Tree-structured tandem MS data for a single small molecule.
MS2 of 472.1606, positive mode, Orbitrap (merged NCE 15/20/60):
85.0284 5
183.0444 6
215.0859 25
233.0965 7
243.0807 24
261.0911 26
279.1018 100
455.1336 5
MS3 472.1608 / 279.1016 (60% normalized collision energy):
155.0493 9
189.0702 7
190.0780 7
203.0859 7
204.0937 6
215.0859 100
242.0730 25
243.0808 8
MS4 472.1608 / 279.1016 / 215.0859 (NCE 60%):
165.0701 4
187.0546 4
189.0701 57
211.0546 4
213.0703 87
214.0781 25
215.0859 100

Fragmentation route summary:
C24H26NO9+, minus C6H11NO6 gives C18H15O3+, minus CH4O3 gives C17H11+
Ion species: [M+NH4]+. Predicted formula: C24H22O9. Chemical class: Benzenoids > Benzene and substituted derivatives > Terphenyls. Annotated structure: O=C(O)C1OC(Oc2c(-c3ccccc3)cc(O)c(-c3ccccc3)c2O)C(O)C(O)C1O. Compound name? Echoside C.
